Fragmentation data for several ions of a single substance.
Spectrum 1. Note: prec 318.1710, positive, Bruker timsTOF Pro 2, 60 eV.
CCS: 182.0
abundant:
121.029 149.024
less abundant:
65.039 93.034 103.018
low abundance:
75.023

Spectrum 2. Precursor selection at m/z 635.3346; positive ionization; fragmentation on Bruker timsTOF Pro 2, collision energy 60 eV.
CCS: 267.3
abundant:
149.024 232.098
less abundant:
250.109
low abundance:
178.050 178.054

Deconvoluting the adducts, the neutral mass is 317.1637 from 318.1710 as [M+H]+, 317.1637 from 635.3346 as [2M+H]+.
1. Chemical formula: C18H23NO4
2. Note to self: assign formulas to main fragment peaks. from the [M+H]+ precursor, 149.024 C8H5O3+; 121.029 C7H5O2+; 103.018 C7H3O+; 93.034 C6H5O+; 65.039 C5H5+
3. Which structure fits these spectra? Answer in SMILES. O=C(O)c1cccc(C(=O)N2CCC(OC3CCCC3)CC2)c1
